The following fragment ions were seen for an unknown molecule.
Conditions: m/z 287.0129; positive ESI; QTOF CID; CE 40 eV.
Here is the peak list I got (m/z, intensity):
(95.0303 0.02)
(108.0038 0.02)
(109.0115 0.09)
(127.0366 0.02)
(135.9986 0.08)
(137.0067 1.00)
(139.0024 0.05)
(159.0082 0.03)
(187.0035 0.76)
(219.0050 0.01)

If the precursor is [M+H]+, then M = 287.0129 - 1.0073 = 286.0056 Da.
Mass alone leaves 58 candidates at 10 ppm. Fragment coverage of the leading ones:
C8H9F2O7P +0.8 ppm, 100%
C7H5F3N2O7 +2.6 ppm, 100%
C11H8F2N2OS2 +3.5 ppm, 100%
C10H4F2N2O6 +6.6 ppm, 100%
Coverage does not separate C11H8F2N2OS2 from C8H9F2O7P; the formula is C11H8F2N2OS2 (+3.5 ppm, RDBE 8).
Going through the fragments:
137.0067 C7H5OS+, loss of C4H4F2N2S
135.9986 C7H4OS+, loss of C4H5F2N2S
Top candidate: 4-[(difluoromethyl)sulfanyl]-N-(1,3-thiazol-2-yl)benzamide, C11H8F2N2OS2, SMILES FC(F)Sc1ccc(C(=O)Nc2nccs2)cc1
